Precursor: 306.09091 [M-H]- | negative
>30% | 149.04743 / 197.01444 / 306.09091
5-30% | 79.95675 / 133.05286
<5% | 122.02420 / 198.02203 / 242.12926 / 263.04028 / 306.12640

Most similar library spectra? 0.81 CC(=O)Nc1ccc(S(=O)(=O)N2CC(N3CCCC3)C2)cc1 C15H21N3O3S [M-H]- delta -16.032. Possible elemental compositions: C11H21ClF3NOS (-0.9 ppm), C7H20ClFN5O3P (+1.8 ppm), C14H17N3O3S (-2.9 ppm), C12H11F2N7O (-3.7 ppm), C11H19Cl2N5O (+5.0 ppm); 24 CHNOPSFCl formulas within 5 ppm. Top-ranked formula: C14H17N3O3S. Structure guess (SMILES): CCc1nc(C)cn1S(=O)(=O)c1ccc(NC(C)=O)cc1. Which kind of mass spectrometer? Orbitrap ID-X. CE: NCE 20.
